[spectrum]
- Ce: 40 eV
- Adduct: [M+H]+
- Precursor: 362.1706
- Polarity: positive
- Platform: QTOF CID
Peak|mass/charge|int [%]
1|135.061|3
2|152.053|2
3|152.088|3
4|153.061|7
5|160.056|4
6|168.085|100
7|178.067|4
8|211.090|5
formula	C19H24FN3OS
groups	urea, benzene ring, thiazole, aryl fluoride
smiles	c1(F)ccc2c(c1)CCN(C(=O)NC(C)c1nc(C(C)(C)C)cs1)C2
